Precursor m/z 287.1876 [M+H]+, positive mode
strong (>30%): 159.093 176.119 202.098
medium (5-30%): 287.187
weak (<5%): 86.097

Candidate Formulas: C15H27ClN2O (-3.0 ppm), C16H22N4O (+3.4 ppm), C10H24F2N4O3 (-4.6 ppm), C15H26O5 (+8.0 ppm), C13H26N4OS (-8.4 ppm); 11 CHNOPSFCl formulas within 10 ppm
Formula: C16H22N4O
Fragments: 202.098 C11H12N3O+; 176.119 C10H14N3+; 159.093 C10H11N2+; 86.097 C5H12N+
Rdbe: 8
Smiles: Cn1nc(CCNC(=O)NC2CCCC2)c2ccccc21
Instrument: Bruker timsTOF Pro 2
Collision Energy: 20 eV
